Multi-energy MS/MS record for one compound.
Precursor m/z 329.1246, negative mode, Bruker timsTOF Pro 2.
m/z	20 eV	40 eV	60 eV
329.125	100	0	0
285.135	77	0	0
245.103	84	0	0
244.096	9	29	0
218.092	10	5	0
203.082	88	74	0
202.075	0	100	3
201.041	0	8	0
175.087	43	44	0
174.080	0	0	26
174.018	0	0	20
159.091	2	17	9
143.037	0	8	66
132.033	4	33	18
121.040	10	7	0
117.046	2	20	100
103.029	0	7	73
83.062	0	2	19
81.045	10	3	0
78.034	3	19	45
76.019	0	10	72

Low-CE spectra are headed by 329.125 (C16H17N4O4-); high-CE spectra are headed by 117.046 (C7H5N2-).
ADDUCT	[M-H]-
FRAGMENTS	285.135 C15H17N4O2-; 245.103 C12H13N4O2-; 203.082 C11H11N2O2-; 202.075 C11H10N2O2-; 175.087 C10H11N2O-; 174.080 C10H10N2O-; 132.033 C7H4N2O-; 117.046 C7H5N2-
FORMULA	C16H18N4O4
SMILES	CC(C)C(NC(=O)c1cncc(C(=O)O)c1)c1nc(C2CC2)no1
